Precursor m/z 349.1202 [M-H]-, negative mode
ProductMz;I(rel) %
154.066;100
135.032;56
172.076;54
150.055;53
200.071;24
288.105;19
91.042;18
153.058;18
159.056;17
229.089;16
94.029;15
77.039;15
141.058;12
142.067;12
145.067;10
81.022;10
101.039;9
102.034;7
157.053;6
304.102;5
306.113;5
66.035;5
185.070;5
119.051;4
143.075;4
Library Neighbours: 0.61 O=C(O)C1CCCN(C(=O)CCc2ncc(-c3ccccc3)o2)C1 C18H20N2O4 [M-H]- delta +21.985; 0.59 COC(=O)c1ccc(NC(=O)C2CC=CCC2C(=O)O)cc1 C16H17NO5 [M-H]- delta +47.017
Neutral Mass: 350.1267
Candidate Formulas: C13H23F4O4P (+1.3 ppm), C20H18N2O4 (+2.3 ppm), C19H23ClO4 (-2.9 ppm), C16H24ClFO5 (-6.2 ppm), C10H20Cl2N10 (+7.2 ppm); 86 CHNOPSFCl formulas within 10 ppm
Formula: C20H18N2O4
Fragments: 172.076 C11H10NO-; 154.066 C11H8N-; 135.032 C7H5NO2-
Smiles: COC(=O)c1ccc(NC(=O)CCc2ncc(-c3ccccc3)o2)cc1
Instrument: Bruker timsTOF Pro 2
Collision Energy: 40 eV
Ccs: 200.6
